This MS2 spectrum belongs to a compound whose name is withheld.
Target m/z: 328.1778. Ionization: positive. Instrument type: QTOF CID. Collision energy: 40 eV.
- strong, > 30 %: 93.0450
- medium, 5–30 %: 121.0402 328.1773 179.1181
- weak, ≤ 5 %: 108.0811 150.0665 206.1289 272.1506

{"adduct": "[M+H]+", "fragments": "272.1506 C14H18N5O+; 206.1289 C11H16N3O+; 179.1181 C10H15N2O+; 150.0665 C7H8N3O+; 121.0402 C6H5N2O+; 108.0811 C7H10N+; 93.0450 C5H5N2+", "formula": "C17H21N5O2", "groups": "amide, pyrrolidine", "smiles": "CCc1nnc(C23CCCC2CN(C(=O)c2nccnc2C)C3)o1"}
